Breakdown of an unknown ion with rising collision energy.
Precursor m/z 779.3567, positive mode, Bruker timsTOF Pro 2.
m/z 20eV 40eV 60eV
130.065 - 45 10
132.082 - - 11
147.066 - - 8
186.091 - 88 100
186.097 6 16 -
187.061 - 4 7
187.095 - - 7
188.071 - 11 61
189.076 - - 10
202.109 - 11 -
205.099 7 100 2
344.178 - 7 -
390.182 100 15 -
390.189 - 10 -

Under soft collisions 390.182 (C23H24N3O3+) leads; under hard collisions 186.091 (C12H12NO+) leads.
ADDUCT	[2M+H]+
FRAGMENTS	390.182 C23H24N3O3+, 205.099 C11H13N2O2+, 188.071 C11H10NO2+, 186.091 C12H12NO+, 132.082 C9H10N+, 130.065 C9H8N+
FORMULA	C23H23N3O3
NAME	3-(1H-indol-3-yl)-2-[4-(1H-indol-3-yl)butanamido]propanoic acid
SMILES	O=C(CCCc1c[nH]c2ccccc12)NC(Cc1c[nH]c2ccccc12)C(=O)O
